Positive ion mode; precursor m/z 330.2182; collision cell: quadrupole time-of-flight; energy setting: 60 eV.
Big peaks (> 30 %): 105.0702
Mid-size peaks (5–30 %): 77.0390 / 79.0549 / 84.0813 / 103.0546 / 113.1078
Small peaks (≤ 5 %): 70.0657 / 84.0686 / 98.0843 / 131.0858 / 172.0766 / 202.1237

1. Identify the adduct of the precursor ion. [M+H]+
2. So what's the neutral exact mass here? 329.2103
3. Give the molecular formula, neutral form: C19H27N3O2
4. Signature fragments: 77.0390 = phenyl
5. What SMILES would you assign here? C=CCNC(=O)C(C)N1CCN(C(=O)Cc2ccccc2C)CC1
